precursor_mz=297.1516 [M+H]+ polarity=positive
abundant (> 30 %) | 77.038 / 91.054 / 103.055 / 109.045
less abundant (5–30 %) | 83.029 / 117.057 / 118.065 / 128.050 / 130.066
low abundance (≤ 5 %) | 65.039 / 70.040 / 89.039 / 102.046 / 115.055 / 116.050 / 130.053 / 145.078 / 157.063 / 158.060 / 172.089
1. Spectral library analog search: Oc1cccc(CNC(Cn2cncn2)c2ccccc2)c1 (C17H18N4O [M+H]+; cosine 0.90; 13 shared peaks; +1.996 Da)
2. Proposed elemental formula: C17H17FN4
3. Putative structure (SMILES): Fc1ccccc1CNC(Cn1cncn1)c1ccccc1
4. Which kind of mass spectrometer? Bruker timsTOF Pro 2
5. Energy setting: 60 eV
6. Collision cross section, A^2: 165.8
